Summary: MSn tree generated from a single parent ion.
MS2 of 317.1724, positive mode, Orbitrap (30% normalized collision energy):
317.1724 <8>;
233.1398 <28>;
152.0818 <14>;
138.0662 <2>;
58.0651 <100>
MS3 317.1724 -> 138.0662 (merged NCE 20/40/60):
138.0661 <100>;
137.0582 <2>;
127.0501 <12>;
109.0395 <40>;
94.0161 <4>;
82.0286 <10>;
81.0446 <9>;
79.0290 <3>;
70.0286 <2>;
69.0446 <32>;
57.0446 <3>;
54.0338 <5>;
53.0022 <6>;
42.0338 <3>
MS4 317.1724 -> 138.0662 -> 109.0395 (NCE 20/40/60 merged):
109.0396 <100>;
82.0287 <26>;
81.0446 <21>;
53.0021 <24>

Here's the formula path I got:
C15H21N6O2+ -(C9H13N3O)-> C6H8N3O+ -(CH3N)-> C5H5N2O+
Q: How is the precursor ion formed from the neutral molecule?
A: [M+H]+
Q: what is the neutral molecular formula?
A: C15H20N6O2
Q: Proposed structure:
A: COc1ccnc(N2CC3CN(Cc4nc(C)no4)CC3C2)n1
